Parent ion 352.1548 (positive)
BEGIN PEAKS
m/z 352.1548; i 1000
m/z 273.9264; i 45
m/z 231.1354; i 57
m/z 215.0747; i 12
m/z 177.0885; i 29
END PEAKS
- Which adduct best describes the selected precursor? [M+H]+
- Proposed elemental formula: C14H21N7O2S
- Structure, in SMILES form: Cn1c(-c2ccn[nH]2)nnc1N1CCC(N2CCCS2(=O)=O)CC1
- Instrument: Orbitrap ID-X
- Energy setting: NCE 20%
